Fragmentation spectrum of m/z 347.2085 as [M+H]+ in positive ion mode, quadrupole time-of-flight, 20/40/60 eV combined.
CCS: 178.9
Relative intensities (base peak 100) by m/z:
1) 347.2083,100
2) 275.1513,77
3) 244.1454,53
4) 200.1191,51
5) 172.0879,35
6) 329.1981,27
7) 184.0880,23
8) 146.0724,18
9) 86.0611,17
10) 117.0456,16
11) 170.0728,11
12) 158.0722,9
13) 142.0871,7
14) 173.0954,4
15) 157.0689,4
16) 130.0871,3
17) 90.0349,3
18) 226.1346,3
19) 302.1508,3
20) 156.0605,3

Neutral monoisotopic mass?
346.2005
Looking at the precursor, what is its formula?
C18H27N4O3+
Dominant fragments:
275.1513 C14H19N4O2+; 244.1454 C14H18N3O+; 200.1191 C12H14N3+
Fragment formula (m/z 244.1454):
C14H18N3O+
What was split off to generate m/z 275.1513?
C4H8O
Top-ranked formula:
C18H26N4O3
Rings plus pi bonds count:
8
Substructures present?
amide; aniline nitrogen; nitrile; pyridine; morpholine
SMILES:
O=C(COCC1CN(c2ccc(C)c(C#N)n2)CC(C)(C)O1)N(C)C
